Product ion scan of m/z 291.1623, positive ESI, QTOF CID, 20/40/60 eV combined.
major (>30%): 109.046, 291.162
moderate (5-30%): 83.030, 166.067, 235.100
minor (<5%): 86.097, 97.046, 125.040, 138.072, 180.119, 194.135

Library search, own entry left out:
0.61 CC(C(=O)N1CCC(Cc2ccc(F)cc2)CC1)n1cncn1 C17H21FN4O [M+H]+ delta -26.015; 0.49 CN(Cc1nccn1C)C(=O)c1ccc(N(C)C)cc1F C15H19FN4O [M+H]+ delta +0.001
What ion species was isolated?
[M+H]+
What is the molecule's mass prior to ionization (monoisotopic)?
290.1543
Formula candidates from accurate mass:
C15H19FN4O (+2.5 ppm), C14H23FO5 (+7.1 ppm), C8H16F2N10 (+7.8 ppm); 17 CHNOPSFCl formulas within 10 ppm
Anyone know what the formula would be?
C15H19FN4O
Characteristic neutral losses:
C4H8 (butene) to 235.100
Characteristic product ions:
109.046 = fluorobenzyl
Resolved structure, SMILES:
CC(C)(C)N(Cc1ccc(F)cc1)C(=O)Cn1ccnn1
